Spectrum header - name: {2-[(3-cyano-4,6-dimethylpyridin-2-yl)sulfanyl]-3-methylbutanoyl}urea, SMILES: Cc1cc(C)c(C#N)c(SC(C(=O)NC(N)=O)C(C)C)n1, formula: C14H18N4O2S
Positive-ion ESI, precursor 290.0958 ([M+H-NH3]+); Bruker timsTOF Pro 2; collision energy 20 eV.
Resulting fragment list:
Tall (> 30 %): m/z 219.096 [C12H15N2S+]
Medium (5–30 %): m/z 247.091 [C13H15N2OS+] 221.093 165.049 [C8H9N2S+]
CCS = 163.6
